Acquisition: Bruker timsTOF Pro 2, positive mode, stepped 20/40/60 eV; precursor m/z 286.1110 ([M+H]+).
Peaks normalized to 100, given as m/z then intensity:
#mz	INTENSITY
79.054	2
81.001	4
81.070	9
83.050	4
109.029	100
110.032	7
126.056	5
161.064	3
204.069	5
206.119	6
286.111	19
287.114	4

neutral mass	285.1035
precursor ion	C13H20NO4S+
fragments	206.119 C12H16NO2+, 204.069 C8H14NO3S+, 161.064 C7H13O2S+, 126.056 C6H8NO2+, 109.029 C6H5O2+, 83.050 C5H7O+, 81.070 C6H9+, 81.001 CH5O2S+
formula	C13H19NO4S
rdbe	5
groups	amide, furan
smiles	Cc1ccc(C(=O)NC2CCCCC2S(C)(=O)=O)o1
